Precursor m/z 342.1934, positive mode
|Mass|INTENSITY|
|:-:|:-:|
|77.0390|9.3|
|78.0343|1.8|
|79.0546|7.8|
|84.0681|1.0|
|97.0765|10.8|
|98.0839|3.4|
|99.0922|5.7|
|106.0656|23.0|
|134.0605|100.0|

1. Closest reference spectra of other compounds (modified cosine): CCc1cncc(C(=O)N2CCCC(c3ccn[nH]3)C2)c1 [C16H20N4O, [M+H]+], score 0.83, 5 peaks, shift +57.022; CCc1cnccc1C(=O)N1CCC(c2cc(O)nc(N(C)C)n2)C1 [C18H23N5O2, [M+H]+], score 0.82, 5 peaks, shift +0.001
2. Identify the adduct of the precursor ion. [M+H]+
3. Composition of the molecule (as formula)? C18H23N5O2
4. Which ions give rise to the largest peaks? 134.0605 C8H8NO+, 106.0656 C7H8N+, 97.0765 C5H9N2+
5. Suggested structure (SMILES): c1(C2CC2)noc(C2CN(C(=O)Cc3ccncc3C)CCN2C)n1
6. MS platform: Bruker timsTOF Pro 2
7. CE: 60 eV
8. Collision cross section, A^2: 184.7
